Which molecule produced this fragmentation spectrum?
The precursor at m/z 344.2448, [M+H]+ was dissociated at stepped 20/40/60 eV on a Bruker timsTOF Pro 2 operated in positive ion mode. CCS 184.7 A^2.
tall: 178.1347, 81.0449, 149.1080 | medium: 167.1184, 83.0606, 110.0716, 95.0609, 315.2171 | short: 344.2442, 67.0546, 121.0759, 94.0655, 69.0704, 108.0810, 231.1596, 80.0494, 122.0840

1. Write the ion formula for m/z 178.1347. C10H16N3+
2. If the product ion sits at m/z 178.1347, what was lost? C9H14N2O
3. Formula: C19H29N5O
4. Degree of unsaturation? 8
5. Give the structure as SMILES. Cn1cc(C2OCCCC2CNCc2ccnn2C2CCCC2)cn1
6. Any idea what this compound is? [(1-cyclopentyl-1H-pyrazol-5-yl)methyl]({[(2R,3S)-2-(1-methyl-1H-pyrazol-4-yl)oxan-3-yl]methyl})amine
